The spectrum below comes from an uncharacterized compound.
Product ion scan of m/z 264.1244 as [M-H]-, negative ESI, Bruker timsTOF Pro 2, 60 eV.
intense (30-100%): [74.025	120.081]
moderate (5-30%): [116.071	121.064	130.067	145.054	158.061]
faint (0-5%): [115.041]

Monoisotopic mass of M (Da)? 265.1314
Report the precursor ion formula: C14H18NO4-
What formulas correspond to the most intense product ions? 158.061 C10H8NO-; 145.054 C9H7NO-; 130.067 C9H8N-; 120.081 C8H10N-; 116.071 C5H10NO2-; 74.025 C2H4NO2-
Any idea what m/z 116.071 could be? C5H10NO2-
How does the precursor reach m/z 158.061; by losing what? C4H10O3
What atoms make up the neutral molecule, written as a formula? C14H19NO4
Total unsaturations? 6
Predicted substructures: carboxylic acid; amide; benzene ring
Please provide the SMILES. Cc1cc(C)c(C(=O)O)cc1NC(=O)COC(C)C
Annotated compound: 2,4-dimethyl-5-[2-(propan-2-yloxy)acetamido]benzoic acid
